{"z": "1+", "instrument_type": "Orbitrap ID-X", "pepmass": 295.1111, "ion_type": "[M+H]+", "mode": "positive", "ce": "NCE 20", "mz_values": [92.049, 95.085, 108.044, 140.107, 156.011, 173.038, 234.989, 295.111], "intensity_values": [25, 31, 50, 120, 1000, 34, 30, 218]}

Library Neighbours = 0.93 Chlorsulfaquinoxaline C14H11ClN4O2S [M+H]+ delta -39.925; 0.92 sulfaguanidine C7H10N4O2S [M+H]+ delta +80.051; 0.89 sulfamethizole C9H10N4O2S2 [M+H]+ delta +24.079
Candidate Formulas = C14H18N2O3S (0.0 ppm), C12H20F2N2S2 (+0.8 ppm), C14H15F5O (-1.6 ppm), C9H13F3N6O2 (-4.7 ppm); 17 CHNOPSFCl formulas within 5 ppm
Formula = C14H18N2O3S
Precursor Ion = C14H19N2O3S+
Groups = amide; sulfonamide; pyridine
Smiles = O=C(NS(=O)(=O)Cc1cccnc1)C1CCC2CC2C1
